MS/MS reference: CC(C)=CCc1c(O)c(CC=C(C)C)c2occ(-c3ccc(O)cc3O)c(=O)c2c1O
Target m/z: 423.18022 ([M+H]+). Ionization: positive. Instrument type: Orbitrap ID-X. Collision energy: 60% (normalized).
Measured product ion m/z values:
81.03343 : 0.07 / 109.02842 : 0.15 / 177.01845 : 0.47 / 195.02895 : 0.31 / 209.05984 : 0.02 / 211.03925 : 0.02 /
237.05475 : 0.02 / 293.04465 : 1.00 / 311.05539 : 0.08
